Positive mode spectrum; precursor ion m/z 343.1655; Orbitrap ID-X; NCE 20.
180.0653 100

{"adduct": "[M+H]+", "candidate_formulas": "C19H22N2O4 (+0.8 ppm), C12H22N8O2S (-1.2 ppm), C12H28ClN4O3P (-1.6 ppm), C17H27O5P (-4.1 ppm); 27 CHNOPSFCl formulas within 5 ppm", "formula": "C19H22N2O4", "fragments": "180.0653 C9H10NO3+", "smiles": "COc1cn(CC(=O)N2CCOC(c3ccccc3)C2)c(C)cc1=O"}
